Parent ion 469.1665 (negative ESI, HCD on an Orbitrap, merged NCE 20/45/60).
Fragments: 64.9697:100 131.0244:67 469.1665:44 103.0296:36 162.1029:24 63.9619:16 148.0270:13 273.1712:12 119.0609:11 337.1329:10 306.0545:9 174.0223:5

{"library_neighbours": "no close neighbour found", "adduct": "[M-H]-", "neutral_mass": "470.1736", "formula": "C22H26N6O4S", "fragments": "131.0244 C7H3N2O-; 103.0296 C6H3N2-; 64.9697 HO2S-", "smiles": "C1CN(c2ccccn2)CCN1C(=O)C1CCN(S(=O)(=O)c2ccc(-c3ccn[nH]3)o2)CC1", "name": "1-(1-{[5-(1H-PYRAZOL-5-YL)FURAN-2-YL]SULFONYL}PIPERIDINE-4-CARBONYL)-4-(PYRIDIN-2-YL)PIPERAZINE"}
